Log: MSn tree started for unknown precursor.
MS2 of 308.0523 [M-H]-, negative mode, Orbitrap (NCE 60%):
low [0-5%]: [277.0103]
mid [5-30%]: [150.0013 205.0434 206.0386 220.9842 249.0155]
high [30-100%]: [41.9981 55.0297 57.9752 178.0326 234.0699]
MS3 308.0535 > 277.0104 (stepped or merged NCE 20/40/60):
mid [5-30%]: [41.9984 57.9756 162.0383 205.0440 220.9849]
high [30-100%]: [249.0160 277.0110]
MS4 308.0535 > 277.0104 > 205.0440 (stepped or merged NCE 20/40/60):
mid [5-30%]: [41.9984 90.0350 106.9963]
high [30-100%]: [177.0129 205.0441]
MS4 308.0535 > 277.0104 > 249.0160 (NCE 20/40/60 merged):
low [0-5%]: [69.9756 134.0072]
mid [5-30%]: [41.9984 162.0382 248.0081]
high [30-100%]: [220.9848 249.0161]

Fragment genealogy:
C13H14N3O2S2- -(CH5N)-> C12H9N2O2S2- -(C2OS)-> C10H9N2OS-
C13H14N3O2S2- -(CH5N)-> C12H9N2O2S2- -(CO)-> C11H9N2OS2-
What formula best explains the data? C13H15N3O2S2
Putative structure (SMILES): CNC(=O)CSc1nc2sc3c(c2c(=O)[nH]1)CCCC3
Structure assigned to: N-methyl-2-[(4-oxo-5,6,7,8-tetrahydro-3H-[1]benzothiolo[2,3-d]pyrimidin-2-yl)sulfanyl]acetamide
